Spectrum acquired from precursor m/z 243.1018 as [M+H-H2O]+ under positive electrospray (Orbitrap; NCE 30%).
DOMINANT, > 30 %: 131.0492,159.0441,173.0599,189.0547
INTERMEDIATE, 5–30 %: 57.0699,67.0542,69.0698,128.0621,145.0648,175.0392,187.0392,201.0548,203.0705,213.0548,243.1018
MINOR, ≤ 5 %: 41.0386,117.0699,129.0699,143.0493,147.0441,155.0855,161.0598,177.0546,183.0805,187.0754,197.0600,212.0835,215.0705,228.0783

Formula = C15H16O4
Smiles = COc1ccc2ccc(=O)oc2c1CC=C(C)CO
Name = Micromarin F
Reported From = Micromelum minutum
